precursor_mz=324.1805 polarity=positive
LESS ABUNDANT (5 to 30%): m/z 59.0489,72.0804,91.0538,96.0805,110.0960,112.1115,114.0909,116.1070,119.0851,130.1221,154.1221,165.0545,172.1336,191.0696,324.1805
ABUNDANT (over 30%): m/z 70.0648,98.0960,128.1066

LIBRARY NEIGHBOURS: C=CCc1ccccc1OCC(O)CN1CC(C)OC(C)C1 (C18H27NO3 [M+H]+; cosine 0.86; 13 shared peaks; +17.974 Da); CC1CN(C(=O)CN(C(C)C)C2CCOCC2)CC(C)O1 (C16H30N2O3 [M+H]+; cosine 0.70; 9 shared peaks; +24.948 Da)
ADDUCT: [M+H]+
FORMULA: C17H25NO5
GROUPS: ester, alcohol, methoxy, tertiary amine, benzene ring, morpholine
SMILES: COC(=O)c1ccc(OCC(O)CN2CC(C)OC(C)C2)cc1
INSTRUMENT: Orbitrap ID-X
COLLISION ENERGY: NCE 45%
